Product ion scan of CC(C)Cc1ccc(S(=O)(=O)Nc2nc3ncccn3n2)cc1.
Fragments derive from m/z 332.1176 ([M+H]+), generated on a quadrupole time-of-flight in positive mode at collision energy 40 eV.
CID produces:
strong (>30%): 135.054
medium (5-30%): 332.118 266.140 210.078 198.008 133.101 131.061 91.055
weak (<5%): 224.092 223.086 209.071 161.108 134.046 105.070 95.048 80.037
